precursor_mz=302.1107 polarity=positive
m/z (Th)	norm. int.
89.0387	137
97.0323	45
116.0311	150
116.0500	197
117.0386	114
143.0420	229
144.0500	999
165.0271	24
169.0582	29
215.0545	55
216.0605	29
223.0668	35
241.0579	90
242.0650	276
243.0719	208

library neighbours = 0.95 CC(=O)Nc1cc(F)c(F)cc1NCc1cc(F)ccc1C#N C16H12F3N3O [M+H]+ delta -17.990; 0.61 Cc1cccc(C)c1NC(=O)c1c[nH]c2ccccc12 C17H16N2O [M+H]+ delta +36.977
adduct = [M+H]+
neutral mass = 301.1027
formula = C16H13F2N3O
precursor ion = C16H14F2N3O+
fragments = 242.0650 C14H8F2N2+; 144.0500 C6H6F2N2+; 143.0420 C6H5F2N2+
smiles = CC(=O)Nc1cc(F)c(F)cc1NCc1ccccc1C#N
instrument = Bruker timsTOF Pro 2
collision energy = 60 eV
ccs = 161.8
